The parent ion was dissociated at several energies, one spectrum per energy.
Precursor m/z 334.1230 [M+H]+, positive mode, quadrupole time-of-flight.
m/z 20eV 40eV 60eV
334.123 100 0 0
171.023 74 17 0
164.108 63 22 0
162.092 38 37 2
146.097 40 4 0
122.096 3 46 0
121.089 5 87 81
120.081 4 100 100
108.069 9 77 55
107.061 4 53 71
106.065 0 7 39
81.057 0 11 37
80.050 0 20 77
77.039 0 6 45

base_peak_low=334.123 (C16H20N3O3S+); base_peak_high=120.081 (C8H10N+)
1. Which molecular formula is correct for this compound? C16H19N3O3S
2. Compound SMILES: CC(=O)Nc1cc(C)c(S(=O)(=O)Nc2ccc(C)cn2)c(C)c1
